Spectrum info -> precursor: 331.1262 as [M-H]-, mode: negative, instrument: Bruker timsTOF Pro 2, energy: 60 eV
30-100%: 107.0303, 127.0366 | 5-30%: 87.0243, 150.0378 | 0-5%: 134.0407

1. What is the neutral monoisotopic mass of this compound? 332.1336
2. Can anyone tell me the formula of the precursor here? C18H17F2N2O2-
3. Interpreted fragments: 134.0407 C8H5FN-; 127.0366 C7H5F2-; 107.0303 C7H4F-; 87.0243 C7H3-
4. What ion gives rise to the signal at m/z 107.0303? C7H4F-
5. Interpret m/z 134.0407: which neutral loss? C10H12FNO2
6. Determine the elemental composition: C18H18F2N2O2
7. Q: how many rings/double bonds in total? 10
8. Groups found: amide, benzene ring, aryl fluoride
9. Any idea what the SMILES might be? Cc1cccc(C(=O)NCCNC(=O)Cc2cc(F)ccc2F)c1
